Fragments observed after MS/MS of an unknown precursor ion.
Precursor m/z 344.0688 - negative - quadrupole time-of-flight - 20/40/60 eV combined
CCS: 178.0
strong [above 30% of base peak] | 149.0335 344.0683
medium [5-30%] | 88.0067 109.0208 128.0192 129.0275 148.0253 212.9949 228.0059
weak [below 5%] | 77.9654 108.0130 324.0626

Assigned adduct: [M-H]-. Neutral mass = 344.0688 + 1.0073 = 345.0761 Da.
Elemental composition C14H14F3N3O2S (+0.6 ppm, RDBE 8), picked from 94 formulas within 10 ppm.
Working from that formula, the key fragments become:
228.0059 C5H5F3N3O2S-, loss of C9H8
212.9949 C5H4F3N2O2S-, loss of C9H9N
149.0335 C5H4F3N2-, loss of C9H9NO2S
129.0275 C5H3F2N2-, loss of C9H10FNO2S
109.0208 C5H2FN2-, loss of C9H11F2NO2S
108.0130 C2H6NO2S-, loss of C12H7F3N2
77.9654 NO2S-, loss of C14H13F3N2
Likely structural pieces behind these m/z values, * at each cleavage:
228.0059 *NS(=O)(=O)c1cnn(CC(F)(F)F)c1
212.9949 *S(=O)(=O)c1cnn(CC(F)(F)F)c1
149.0335 *c1cnn(CC(F)(F)F)c1
77.9654 *NS(*)(=O)=O
Record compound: N-({bicyclo[4.2.0]octa-1,3,5-trien-7-yl}methyl)-1-(2,2,2-trifluoroethyl)-1H-pyrazole-4-sulfonamide [C14H14F3N3O2S] O=S(=O)(NCC1Cc2ccccc21)c1cnn(CC(F)(F)F)c1
Isomers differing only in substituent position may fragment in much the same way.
